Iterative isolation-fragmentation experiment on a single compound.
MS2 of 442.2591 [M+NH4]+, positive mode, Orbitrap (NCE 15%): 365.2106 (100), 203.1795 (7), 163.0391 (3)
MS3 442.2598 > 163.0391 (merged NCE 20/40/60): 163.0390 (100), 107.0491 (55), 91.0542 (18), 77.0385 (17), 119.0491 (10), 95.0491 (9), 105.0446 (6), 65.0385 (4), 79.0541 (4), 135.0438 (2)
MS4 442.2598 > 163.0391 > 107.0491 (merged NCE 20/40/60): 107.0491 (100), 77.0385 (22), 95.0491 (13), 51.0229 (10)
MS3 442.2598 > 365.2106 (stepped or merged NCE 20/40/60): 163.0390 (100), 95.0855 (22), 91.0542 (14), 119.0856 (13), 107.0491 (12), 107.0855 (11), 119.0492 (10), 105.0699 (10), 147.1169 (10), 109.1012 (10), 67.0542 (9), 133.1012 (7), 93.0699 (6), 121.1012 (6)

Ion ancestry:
C26H36NO5+ -(C17H29NO2)-> C9H7O3+ -(C2O2)-> C7H7O+
C26H36NO5+ -(C2H7NO2)-> C24H29O3+
FORMULA	C26H32O5
CLASS	Phenylpropanoids and polyketides / Coumarins and derivatives
NP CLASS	Shikimates and Phenylpropanoids > Coumarins > Simple coumarins
NAME	Coumarin, 7-((decahydro-6-hydroxy-5,5,8a-trimethyl-2-methylene-1-naphthyl)methoxy)-, acetate
SMILES	C=C1CCC2C(C)(C)C(OC(C)=O)CCC2(C)C1COc1ccc2ccc(=O)oc2c1
MAIN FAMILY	Apiaceae
